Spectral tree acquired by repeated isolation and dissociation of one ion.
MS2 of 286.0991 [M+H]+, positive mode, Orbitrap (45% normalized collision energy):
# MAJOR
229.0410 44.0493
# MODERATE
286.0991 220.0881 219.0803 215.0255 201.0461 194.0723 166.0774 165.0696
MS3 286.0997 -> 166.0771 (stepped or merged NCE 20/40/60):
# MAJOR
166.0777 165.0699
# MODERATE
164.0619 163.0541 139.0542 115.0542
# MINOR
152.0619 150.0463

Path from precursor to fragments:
C17H17ClNO+ -(C4H7ClNO)-> C13H10+
Question: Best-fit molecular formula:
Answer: C17H16ClNO
Question: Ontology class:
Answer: Benzoxepines / Dibenzoxepines
Question: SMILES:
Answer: CN1CC2c3ccccc3Oc3ccc(Cl)cc3C2C1
Question: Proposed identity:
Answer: Asenapine
